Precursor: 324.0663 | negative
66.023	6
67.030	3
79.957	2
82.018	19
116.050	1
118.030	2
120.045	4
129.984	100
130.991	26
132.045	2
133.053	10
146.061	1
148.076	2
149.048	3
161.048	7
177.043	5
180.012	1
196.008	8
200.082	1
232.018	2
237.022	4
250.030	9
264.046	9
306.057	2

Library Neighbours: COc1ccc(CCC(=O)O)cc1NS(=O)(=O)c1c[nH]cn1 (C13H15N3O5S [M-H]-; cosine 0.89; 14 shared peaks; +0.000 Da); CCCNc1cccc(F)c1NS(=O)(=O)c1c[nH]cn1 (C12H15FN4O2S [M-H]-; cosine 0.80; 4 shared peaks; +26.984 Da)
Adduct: [M-H]-
Formula: C13H15N3O5S
Precursor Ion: C13H14N3O5S-
Smiles: [nH]1cc(S(=O)(=O)Nc2cc(CCC(=O)O)ccc2OC)cn1
Instrument: Bruker timsTOF Pro 2
Collision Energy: 40 eV
Ccs: 163.8
